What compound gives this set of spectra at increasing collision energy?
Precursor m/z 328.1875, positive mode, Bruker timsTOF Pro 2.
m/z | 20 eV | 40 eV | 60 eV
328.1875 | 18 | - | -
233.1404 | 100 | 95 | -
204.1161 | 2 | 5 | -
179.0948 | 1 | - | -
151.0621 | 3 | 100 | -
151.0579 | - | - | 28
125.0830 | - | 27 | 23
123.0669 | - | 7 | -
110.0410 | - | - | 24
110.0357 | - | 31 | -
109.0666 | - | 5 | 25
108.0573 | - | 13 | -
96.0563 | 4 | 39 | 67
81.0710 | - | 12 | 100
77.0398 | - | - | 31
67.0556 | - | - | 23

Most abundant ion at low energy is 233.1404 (C12H17N4O+); at high energy it is 81.0710 (C6H9+).
{"adduct": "[M+H]+", "fragments": "233.1404 C12H17N4O+, 151.0621 C6H7N4O+, 125.0830 C5H9N4+, 109.0666 C7H9O+, 108.0573 C5H6N3+, 96.0563 C4H6N3+, 81.0710 C6H9+, 77.0398 C6H5+", "formula": "C16H21N7O", "smiles": "c12ncnn1CCN(C(=O)C1CCC(Nc3ncccn3)CC1)C2"}
